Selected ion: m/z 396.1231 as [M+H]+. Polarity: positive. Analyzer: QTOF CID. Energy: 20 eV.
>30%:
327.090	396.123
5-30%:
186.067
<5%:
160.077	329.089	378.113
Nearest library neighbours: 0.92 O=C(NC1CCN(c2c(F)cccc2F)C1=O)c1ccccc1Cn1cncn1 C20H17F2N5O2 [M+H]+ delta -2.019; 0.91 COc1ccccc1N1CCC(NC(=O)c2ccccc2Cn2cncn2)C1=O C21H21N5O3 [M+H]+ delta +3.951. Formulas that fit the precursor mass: C20H18ClN5O2 (+2.3 ppm), C13H20F2N5O5P (-3.0 ppm), C12H28Cl2N3O5P (+3.7 ppm), C19H19F2NO6 (-5.6 ppm), C20H23F2NOS2 (-7.8 ppm); 148 CHNOPSFCl formulas within 10 ppm. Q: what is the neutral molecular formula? C20H18ClN5O2. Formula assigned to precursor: C20H19ClN5O2+. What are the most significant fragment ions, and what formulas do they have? 327.090 C18H16ClN2O2+. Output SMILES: O=C(NC1CCN(c2cccc(Cl)c2)C1=O)c1ccccc1Cn1cncn1.
